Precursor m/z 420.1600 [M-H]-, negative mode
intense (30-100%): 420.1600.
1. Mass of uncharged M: 421.1671
2. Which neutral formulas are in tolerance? C20H27N3O5S (+0.3 ppm), C14H25F5N5O2P (+1.6 ppm), C18H29FNO7P (+1.7 ppm), C13H24F5N7OS (-2.5 ppm), C20H30ClF2NO2S (+4.5 ppm); 72 CHNOPSFCl formulas within 5 ppm
3. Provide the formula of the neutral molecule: C20H27N3O5S
4. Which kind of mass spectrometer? Orbitrap ID-X
5. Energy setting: NCE 20%
